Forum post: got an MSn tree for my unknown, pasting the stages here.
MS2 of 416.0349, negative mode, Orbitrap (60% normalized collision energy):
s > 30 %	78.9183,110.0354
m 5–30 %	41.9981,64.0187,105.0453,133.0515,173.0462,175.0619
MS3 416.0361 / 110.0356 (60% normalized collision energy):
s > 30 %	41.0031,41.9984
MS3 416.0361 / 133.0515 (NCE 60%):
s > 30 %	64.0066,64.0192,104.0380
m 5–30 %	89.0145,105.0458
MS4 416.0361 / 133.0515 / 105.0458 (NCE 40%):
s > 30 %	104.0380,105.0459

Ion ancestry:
C17H15BrN5O3-, minus C11H10BrNO3 gives C6H5N4-, minus N2 gives C6H5N2-
By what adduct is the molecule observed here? [M-H]-. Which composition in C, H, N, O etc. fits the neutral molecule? C17H16BrN5O3. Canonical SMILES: Cc1c(C(=O)NCC(O)c2cccc(Br)c2)cnn1-c1ccc(=O)[nH]n1.
